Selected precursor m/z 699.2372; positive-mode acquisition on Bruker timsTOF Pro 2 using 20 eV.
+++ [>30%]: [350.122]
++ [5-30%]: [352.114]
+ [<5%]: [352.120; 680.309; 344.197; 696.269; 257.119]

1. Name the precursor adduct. [2M+H]+
2. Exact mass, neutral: 349.1148
3. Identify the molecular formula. C18H20FNO3S
